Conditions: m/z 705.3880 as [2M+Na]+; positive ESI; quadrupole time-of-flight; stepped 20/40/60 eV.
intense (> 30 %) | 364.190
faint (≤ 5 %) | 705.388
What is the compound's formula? C21H27NO3
